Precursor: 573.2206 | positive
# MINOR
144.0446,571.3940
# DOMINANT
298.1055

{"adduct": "[2M+Na]+", "formula": "C15H17NO4", "smiles": "O=C(O)C1c2ccoc2CCN1C(=O)C1CC2CC2C1", "instrument": "Bruker timsTOF Pro 2", "collision_energy": "20 eV", "ccs": "229.3"}
